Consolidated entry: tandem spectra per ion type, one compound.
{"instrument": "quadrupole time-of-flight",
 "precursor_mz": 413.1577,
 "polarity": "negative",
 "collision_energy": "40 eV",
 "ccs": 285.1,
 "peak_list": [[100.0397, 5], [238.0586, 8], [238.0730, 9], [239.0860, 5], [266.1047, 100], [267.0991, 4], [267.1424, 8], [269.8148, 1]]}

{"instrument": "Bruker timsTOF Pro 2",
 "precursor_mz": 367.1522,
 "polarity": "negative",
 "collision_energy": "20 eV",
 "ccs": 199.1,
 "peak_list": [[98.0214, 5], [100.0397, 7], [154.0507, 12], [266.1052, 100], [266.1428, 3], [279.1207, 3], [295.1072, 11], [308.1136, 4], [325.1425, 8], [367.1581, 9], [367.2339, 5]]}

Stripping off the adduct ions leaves 368.1595 from 413.1577 as [M+HCOO]-, 368.1595 from 367.1522 as [M-H]-.
1. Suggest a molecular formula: C18H20N6O3
2. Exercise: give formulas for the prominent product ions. from the [M+HCOO]- precursor, 266.1047 C14H12N5O-; 238.0730 C12H8N5O-; 100.0397 C4H6NO2-
3. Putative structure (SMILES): CC(=O)N1CC(O)CC1c1nc(-c2ccc(-n3nc(C)cc3C)nc2)no1
